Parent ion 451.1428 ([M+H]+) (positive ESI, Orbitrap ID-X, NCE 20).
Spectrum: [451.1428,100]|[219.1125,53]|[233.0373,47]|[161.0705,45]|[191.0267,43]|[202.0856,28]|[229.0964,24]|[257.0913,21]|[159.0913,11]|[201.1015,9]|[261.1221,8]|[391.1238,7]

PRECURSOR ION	C23H23N4O4S+
FRAGMENTS	261.1221 C14H17N2O3+, 257.0913 C14H13N2O3+, 233.0373 C11H9N2O2S+, 219.1125 C12H15N2O2+, 191.0267 C9H7N2OS+, 161.0705 C9H9N2O+, 159.0913 C10H11N2+
FORMULA	C23H22N4O4S
SMILES	COC(=O)C(Cc1c[nH]c2ccccc12)NC(=O)CSCc1nc(=O)c2ccccc2[nH]1
